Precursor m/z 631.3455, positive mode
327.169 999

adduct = [2M+Na]+
formula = C17H24N2O3
instrument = Bruker timsTOF Pro 2
collision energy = 20/40/60 eV combined
ccs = 235.0
